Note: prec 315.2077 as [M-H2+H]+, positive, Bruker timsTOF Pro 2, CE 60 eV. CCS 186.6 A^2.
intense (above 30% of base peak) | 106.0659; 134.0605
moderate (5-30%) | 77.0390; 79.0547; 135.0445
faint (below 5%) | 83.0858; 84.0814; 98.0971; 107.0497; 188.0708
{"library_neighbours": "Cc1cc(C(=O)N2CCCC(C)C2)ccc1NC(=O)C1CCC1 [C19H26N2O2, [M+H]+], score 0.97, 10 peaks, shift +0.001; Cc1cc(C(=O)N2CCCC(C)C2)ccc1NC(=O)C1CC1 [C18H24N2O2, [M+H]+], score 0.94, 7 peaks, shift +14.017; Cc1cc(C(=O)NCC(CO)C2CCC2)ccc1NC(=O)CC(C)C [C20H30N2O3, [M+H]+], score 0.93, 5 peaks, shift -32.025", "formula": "C19H28N2O2", "smiles": "CCC(C)C(C(=O)N1CCCN(C(C)=O)CC1)c1ccccc1"}
